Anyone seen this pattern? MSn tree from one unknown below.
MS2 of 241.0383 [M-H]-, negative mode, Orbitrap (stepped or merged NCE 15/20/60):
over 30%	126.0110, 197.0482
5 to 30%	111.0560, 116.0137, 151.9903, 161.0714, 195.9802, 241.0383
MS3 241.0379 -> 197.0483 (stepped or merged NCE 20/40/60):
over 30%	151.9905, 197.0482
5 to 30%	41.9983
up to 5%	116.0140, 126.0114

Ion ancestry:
C10H10ClN2O3- -(CO2)-> C9H10ClN2O-
Q: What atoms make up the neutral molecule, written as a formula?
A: C10H11ClN2O3
Q: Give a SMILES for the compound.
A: CN(C)C(=O)Nc1ccc(Cl)c(C(=O)O)c1
Q: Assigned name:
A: 2-chloro-5-[(dimethylcarbamoyl)amino]benzoic acid
